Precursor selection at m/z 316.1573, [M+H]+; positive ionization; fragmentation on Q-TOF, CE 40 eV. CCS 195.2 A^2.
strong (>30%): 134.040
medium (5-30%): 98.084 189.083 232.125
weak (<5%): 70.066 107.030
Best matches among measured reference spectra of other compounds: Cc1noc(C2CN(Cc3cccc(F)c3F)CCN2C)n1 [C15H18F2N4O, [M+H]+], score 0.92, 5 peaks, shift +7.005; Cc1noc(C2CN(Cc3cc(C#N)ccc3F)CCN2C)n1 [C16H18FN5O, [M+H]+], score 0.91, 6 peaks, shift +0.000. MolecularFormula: C16H18FN5O. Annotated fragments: 232.125 C13H15FN3+; 189.083 C11H10FN2+; 134.040 C8H5FN+; 107.030 C7H4F+; 98.084 C5H10N2+; 70.066 C4H8N+. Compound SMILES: Cc1noc(C2CN(Cc3ccc(F)c(C#N)c3)CCN2C)n1.
